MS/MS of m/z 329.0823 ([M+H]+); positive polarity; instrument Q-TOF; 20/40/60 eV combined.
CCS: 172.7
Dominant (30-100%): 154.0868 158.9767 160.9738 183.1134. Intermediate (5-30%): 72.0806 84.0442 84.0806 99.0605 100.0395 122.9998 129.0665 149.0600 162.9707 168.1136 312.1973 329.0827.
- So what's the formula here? C15H18Cl2N2O2
- Structural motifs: amide; lactam; benzene ring; aryl chloride
- Structure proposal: CC(C)(CNC(=O)C1CNC(=O)C1)c1c(Cl)cccc1Cl
